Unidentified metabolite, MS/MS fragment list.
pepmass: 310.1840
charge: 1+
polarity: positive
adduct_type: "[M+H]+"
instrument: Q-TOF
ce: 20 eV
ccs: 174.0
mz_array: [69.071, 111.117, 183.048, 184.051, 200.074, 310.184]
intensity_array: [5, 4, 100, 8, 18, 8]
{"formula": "C17H27NO2S", "smiles": "C(C)CC(NCc1cccc(CS(C)(=O)=O)c1)C1CCC1"}
